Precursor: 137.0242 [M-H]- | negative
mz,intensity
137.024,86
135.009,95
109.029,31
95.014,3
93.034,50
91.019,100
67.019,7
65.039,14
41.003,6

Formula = C7H6O3
Fragments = 109.029 C6H5O2-, 93.034 C6H5O-, 91.019 C6H3O-, 65.039 C5H5-
Rdbe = 5
Np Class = Shikimates and Phenylpropanoids; Phenolic acids (C6-C1)
Smiles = O=Cc1ccc(O)cc1O
Name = 2,4-DIHYDROXYBENZALDEHYDE
Instrument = Orbitrap ID-X
Collision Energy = NCE 30
